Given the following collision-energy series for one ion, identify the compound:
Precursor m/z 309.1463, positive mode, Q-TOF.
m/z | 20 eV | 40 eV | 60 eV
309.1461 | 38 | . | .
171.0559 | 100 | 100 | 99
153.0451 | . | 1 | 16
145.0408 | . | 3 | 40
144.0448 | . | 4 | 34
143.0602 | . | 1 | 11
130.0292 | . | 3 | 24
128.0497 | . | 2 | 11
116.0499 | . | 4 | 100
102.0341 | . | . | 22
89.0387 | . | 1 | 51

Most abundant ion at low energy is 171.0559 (C10H7N2O+); at high energy it is 116.0499 (C8H6N+).
Adduct	[M+H]+
Formula	C16H16N6O
Name	1-(2-{3-methyl-5H,6H,7H,8H-[1,2,4]triazolo[4,3-a]pyrazine-7-carbonyl}phenyl)-1H-pyrazole
Smiles	Cc1nnc2n1CCN(C(=O)c1ccccc1-n1cccn1)C2
